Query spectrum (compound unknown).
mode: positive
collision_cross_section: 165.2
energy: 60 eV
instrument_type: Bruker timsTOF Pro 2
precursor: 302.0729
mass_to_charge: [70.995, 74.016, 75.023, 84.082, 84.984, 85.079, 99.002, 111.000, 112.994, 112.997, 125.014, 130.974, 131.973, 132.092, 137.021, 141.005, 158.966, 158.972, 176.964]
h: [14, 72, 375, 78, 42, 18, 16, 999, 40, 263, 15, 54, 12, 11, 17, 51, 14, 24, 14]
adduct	[M+NH4]+
neutral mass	284.0386
precursor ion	C12H17ClN3O2S+
formula	C12H13ClN2O2S
rdbe	7
groups	nitrile; sulfonamide; benzene ring; aryl chloride
smiles	CN(C1(C#N)CCC1)S(=O)(=O)c1ccccc1Cl
name	2-chloro-N-(1-cyanocyclobutyl)-N-methylbenzene-1-sulfonamide
